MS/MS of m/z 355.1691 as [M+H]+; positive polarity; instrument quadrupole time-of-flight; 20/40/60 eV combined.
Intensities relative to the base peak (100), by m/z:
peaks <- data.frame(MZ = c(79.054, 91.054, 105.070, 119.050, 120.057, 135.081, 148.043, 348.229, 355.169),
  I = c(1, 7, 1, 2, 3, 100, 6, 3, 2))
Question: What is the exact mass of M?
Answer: 354.1613
Question: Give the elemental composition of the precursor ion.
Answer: C17H27N2O4S+
Question: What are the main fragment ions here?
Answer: 148.043 C5H10NO2S+; 135.081 C9H11O+; 91.054 C7H7+
Question: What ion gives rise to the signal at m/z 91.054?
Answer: C7H7+
Question: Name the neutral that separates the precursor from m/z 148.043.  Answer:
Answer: C12H17NO2
Question: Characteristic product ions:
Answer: 91.054 = benzyl/tropylium
Question: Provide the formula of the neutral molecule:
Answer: C17H26N2O4S
Question: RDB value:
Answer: 6
Question: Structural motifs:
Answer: amide, methoxy, tertiary amine, benzene ring
Question: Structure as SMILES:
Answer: COc1ccc(CN(C)C(=O)CC2CS(=O)(=O)CCN2C)cc1C
